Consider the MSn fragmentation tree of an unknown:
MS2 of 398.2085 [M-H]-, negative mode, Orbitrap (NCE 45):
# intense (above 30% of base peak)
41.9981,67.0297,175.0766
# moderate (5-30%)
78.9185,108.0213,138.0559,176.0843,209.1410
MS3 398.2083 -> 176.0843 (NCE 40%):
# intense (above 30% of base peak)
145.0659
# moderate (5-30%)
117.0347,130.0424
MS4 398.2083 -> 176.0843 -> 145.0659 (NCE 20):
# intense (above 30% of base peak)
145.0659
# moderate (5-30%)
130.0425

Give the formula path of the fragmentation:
C22H28N3O4- -(C11H16N3O2)-> C11H12O2- -(CH3O)-> C10H9O-
What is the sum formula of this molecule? C22H29N3O4
Elucidated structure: COc1ccc(C2(C(=O)NC3CC(Cn4ccnc4)CC3O)CCOCC2)cc1
